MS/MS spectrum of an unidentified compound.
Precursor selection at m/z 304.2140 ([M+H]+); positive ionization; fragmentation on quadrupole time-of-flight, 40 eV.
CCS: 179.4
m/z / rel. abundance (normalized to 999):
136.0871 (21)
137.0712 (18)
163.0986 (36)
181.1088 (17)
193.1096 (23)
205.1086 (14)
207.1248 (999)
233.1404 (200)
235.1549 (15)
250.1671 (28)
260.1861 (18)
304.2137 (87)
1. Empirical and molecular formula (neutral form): C16H25N5O
2. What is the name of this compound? 4-{6-[4-(cyclopropylmethyl)piperazin-1-yl]pyrimidin-4-yl}morpholine
3. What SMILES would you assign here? c1nc(N2CCOCC2)cc(N2CCN(CC3CC3)CC2)n1
